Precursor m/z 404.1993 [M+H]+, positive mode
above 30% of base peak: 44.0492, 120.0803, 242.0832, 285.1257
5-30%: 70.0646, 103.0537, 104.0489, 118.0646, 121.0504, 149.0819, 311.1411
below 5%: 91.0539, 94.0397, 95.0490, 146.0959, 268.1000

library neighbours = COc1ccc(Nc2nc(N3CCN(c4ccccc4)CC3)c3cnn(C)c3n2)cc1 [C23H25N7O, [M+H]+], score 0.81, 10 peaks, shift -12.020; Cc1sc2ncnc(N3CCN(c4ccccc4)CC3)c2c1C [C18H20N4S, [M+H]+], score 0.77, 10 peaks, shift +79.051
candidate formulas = C22H22FN7 (-0.1 ppm), C15H30N7O2PS (+0.2 ppm), C14H32ClFN5O3P (+1.2 ppm), C15H28F3N3O6 (-2.5 ppm); 49 CHNOPSFCl formulas within 5 ppm
formula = C22H22FN7
precursor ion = C22H23FN7+
rdbe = 15
smiles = Cn1ncc2c(N3CCN(c4ccccc4)CC3)nc(Nc3cccc(F)c3)nc21
instrument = Orbitrap ID-X
collision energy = 60% (normalized)
